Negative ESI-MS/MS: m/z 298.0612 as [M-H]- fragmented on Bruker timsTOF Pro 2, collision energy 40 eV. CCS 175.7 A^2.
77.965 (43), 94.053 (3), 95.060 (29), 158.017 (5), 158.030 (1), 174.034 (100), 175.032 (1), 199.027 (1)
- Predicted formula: C10H13N5O4S
- Main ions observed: 174.034 C5H8N3O2S-; 95.060 C5H7N2-; 77.965 NO2S-
- Structure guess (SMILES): Cc1n[nH]c(C)c1S(=O)(=O)Nc1cc(C(=O)O)n(C)n1
